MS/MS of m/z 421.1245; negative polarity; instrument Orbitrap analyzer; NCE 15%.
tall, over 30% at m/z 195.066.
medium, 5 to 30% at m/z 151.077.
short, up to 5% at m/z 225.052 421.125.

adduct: [M-H]-
candidate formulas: C19H22N2O9 (-1.8 ppm), C13H28Cl2N4O7 (-4.1 ppm), C23H22N2O4S (+4.1 ppm); 105 CHNOPSFCl formulas within 5 ppm
formula: C19H22N2O9
precursor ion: C19H21N2O9-
fragments: 195.066 C10H11O4-, 151.077 C9H11O2-
class: Nucleosides, nucleotides, and analogues > Pyrimidine nucleosides
np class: Carbohydrates; Nucleosides; Pyrimidine nucleos(t)ides
smiles: C1(n2ccc(=O)[nH]c2=O)OC(CO)C(O)C1OC(=O)c1c(C)cc(OC)cc1OC
name: kipukasin E
